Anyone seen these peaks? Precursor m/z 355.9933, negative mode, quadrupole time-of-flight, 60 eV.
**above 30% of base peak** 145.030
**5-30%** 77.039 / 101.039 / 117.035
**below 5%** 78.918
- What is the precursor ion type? [M-H]-
- Neutral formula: C17H12BrNO3
- 2D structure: Cc1cc(Br)ccc1NC(=O)c1cc(=O)c2ccccc2o1
